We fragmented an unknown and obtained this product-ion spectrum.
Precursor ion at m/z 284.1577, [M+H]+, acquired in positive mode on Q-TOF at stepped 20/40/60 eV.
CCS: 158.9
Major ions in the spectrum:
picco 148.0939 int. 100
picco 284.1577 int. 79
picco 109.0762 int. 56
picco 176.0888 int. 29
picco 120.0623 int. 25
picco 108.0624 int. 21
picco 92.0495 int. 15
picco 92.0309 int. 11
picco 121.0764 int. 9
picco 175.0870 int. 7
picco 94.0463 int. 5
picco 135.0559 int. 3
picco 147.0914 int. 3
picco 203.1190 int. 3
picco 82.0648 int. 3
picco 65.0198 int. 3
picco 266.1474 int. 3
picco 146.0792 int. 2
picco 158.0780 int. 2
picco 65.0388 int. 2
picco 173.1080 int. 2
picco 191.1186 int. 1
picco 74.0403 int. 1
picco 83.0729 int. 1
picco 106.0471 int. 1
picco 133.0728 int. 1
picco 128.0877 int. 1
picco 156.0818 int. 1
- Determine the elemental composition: C14H19F2N3O
- SMILES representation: Cc1ccc(NC(=O)C2CCCN(CC(F)F)C2)nc1
